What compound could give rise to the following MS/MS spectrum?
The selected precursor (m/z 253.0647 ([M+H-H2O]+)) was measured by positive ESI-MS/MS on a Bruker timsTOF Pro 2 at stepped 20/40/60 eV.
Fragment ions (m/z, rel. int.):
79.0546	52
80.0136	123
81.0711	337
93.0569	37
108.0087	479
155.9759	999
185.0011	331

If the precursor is [M+H-H2O]+, then M = 253.0647 + 17.0033 = 270.0680 Da.
Mass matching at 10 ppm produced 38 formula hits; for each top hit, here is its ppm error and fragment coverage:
C11H14N2O4S +2.1 ppm, 100%
C8H15FN2O5S -2.2 ppm, 86%
C6H15ClN6O2S +5.2 ppm, 100%
C8H12F2N2O6 +6.1 ppm, 100%
Fragments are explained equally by C11H14N2O4S and C8H12F2N2O6; identified formula C11H14N2O4S (+2.1 ppm, RDBE 6).
Fragment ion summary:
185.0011 C6H5N2O3S+, loss of C5H8
155.9759 C5H2NO3S+, loss of C6H11N
81.0711 C6H9+, loss of C5H4N2O3S
79.0546 C6H7+, loss of C5H6N2O3S
Hence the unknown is N#Cc1ccc(S(=O)(=O)NCC2(O)CCCC2)o1, corresponding to C11H14N2O4S.
